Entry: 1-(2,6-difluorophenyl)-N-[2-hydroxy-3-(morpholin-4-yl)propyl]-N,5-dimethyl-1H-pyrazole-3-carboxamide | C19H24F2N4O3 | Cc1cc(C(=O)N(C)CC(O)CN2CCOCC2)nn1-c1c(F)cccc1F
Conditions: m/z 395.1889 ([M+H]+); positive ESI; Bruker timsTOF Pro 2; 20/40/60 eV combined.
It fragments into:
Strong (over 30%): 395.190,377.179,221.053
Medium (5 to 30%): 308.121,126.092,100.076
Weak (up to 5%): 178.034,157.134,152.031,140.031,114.092
